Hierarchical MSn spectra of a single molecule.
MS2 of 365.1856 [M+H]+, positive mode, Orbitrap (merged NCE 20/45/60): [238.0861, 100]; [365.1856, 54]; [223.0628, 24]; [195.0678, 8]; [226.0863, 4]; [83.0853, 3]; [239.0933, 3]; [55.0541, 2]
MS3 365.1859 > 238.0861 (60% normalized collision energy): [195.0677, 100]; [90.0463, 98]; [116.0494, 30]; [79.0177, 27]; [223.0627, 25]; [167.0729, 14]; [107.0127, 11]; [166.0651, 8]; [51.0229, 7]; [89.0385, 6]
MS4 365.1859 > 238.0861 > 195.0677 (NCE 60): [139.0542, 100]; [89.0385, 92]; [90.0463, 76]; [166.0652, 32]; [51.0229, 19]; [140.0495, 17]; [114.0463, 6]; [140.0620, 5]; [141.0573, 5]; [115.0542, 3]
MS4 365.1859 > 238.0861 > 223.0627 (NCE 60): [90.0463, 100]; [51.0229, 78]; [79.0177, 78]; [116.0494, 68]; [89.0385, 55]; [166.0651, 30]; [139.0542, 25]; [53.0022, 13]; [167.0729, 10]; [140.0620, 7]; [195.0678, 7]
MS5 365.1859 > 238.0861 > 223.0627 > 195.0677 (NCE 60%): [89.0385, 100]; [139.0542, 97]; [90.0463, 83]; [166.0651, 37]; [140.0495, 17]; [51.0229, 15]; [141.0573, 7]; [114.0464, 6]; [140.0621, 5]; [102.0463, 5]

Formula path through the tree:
C22H25N2O3+ -(C7H13NO)-> C15H12NO2+ -(C2H3O)-> C13H9NO+
C22H25N2O3+ -(C7H13NO)-> C15H12NO2+ -(CH3)-> C14H9NO2+ -(CO)-> C13H9NO+
Formula: C22H24N2O3
Smiles: COc1ccc2oc(-c3ccc(CNC(=O)C4CCCCC4)cc3)nc2c1
